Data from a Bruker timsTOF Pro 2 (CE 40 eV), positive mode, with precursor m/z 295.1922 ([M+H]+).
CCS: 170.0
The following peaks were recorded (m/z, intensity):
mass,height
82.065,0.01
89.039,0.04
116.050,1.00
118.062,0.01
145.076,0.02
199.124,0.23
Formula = C18H22N4
Rdbe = 10
Smiles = Cc1cc(C)n(CC2CCCN2Cc2cccc(C#N)c2)n1
Name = 3-({2-[(3,5-dimethyl-1H-pyrazol-1-yl)methyl]pyrrolidin-1-yl}methyl)benzonitrile
